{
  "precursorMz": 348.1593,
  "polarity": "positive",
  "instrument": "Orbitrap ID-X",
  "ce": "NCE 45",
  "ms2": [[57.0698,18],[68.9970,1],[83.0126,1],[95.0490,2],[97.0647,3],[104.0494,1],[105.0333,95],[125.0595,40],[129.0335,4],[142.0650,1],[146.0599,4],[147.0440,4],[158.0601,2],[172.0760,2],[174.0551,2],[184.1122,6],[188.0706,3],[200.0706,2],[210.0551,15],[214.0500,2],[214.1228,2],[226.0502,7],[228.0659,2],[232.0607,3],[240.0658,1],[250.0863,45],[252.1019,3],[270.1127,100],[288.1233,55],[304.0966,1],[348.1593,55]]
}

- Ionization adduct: [M+H]+
- What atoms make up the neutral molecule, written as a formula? C22H21NO3
- What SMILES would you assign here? CCCCc1c(O)[nH]c(-c2ccccc2)c(C(=O)c2ccccc2)c1=O
